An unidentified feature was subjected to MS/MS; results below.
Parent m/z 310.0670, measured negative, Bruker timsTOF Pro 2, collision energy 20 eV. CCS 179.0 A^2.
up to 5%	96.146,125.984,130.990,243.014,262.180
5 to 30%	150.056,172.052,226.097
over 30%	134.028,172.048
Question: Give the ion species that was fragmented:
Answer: [M-H]-
Question: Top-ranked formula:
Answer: C13H14FN3O3S
Question: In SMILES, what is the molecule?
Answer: C1CS(=O)(=O)CCN1C(=O)NCc1cc(C#N)ccc1F
